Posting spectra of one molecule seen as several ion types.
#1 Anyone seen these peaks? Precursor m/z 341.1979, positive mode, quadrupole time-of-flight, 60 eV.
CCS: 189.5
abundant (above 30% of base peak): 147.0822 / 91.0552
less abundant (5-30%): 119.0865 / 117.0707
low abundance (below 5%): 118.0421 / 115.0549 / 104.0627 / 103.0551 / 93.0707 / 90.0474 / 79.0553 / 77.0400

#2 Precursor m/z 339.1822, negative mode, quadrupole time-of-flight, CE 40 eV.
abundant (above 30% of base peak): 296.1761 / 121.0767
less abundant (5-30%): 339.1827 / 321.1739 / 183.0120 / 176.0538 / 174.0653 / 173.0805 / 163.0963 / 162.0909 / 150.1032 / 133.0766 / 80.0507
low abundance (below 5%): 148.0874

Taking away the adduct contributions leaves 340.1906 from 341.1979 as [M+H]+; 340.1895 from 339.1822 as [M-H]-.
- Formula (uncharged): C19H24N4O2
- Identify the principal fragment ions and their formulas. from the [M-H]- precursor, 296.1761 C18H22N3O-, 150.1032 C8H12N3-, 133.0766 C8H9N2-, 121.0767 C7H9N2-, 80.0507 C5H6N-
- What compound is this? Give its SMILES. N1(C(=O)c2ccc(CCC)cc2)CCCC(c2cc(C(N)=O)[nH]n2)C1
